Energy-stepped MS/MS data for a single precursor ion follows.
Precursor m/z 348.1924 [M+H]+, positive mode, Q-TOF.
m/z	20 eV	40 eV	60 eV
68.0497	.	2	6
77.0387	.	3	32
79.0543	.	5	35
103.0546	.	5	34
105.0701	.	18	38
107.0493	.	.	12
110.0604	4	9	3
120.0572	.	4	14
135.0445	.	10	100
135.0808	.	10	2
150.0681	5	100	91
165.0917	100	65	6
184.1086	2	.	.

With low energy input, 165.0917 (C10H13O2+) is the prominent product ion; with high energy input, 135.0445 (C8H7O2+) is.
{"fragments": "165.0917 C10H13O2+, 150.0681 C7H8N3O+, 135.0445 C8H7O2+, 120.0572 C6H6N3+, 107.0493 C7H7O+, 105.0701 C8H9+, 103.0546 C8H7+, 79.0543 C6H7+", "formula": "C18H25N3O4", "smiles": "COc1ccc(OC)c(C(C)NC(=O)N(C)Cc2c(C)noc2C)c1", "name": "1-[1-(2,5-dimethoxyphenyl)ethyl]-3-[(3,5-dimethyl-1,2-oxazol-4-yl)methyl]-3-methylurea"}
